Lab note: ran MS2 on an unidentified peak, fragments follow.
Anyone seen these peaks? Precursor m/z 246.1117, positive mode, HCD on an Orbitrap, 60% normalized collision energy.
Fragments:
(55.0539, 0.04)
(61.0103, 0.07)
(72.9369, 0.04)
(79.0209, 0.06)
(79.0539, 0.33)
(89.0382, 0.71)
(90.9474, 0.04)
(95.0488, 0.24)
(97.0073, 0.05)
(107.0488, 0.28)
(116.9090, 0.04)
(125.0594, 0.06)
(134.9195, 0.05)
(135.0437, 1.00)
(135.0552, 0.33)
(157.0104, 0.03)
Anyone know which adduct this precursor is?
[M+H-H2O]+
What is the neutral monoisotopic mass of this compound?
263.1158
Formula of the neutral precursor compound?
C14H17NO4
Inferred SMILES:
O=C(NCC1(C(=O)O)CCC1)c1ccc(CO)cc1
